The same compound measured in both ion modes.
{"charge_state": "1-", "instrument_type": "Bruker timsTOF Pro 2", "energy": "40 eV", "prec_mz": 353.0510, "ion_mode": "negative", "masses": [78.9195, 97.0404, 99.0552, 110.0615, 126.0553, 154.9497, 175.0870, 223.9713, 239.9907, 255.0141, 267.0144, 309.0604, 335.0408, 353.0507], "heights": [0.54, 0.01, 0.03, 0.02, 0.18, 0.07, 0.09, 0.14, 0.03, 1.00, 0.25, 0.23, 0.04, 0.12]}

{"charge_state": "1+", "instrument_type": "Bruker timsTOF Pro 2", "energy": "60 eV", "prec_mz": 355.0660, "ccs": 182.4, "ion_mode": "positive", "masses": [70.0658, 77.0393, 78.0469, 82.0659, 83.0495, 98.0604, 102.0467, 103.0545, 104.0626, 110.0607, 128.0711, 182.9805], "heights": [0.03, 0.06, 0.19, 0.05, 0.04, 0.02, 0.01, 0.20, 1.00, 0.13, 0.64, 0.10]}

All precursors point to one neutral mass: 354.0583 from 353.0510 as [M-H]-, 354.0587 from 355.0660 as [M+H]+.
1. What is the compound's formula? C15H19BrN2O3
2. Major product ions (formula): from the [M-H]- precursor, 309.0604 C14H18BrN2O-, 267.0144 C11H12BrN2O-, 255.0141 C10H12BrN2O-, 126.0553 C6H8NO2-, 78.9195 Br-
3. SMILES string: N1(CC(=O)NC(C)c2ccc(Br)cc2)CCC(C(=O)O)C1
